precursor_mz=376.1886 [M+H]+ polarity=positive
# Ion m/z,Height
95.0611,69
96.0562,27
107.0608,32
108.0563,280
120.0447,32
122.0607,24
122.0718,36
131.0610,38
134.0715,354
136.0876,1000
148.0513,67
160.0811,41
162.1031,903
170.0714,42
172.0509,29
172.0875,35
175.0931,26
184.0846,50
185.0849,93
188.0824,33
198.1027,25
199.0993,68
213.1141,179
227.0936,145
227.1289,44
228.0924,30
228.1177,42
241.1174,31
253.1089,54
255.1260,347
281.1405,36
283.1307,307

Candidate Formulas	C14H26ClF4N5 (+0.1 ppm), C20H21N7O (+1.5 ppm), C16H27ClFN5O2 (-6.4 ppm), C20H26FN3OS (+8.7 ppm); 65 CHNOPSFCl formulas within 10 ppm
Formula	C20H21N7O
Precursor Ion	C20H22N7O+
Smiles	C1CN(c2cccnn2)CCN(c2ccc(C(=O)Nc3ccccc3)nn2)C1
Instrument	Bruker timsTOF Pro 2
Collision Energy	40 eV
Ccs	192.2
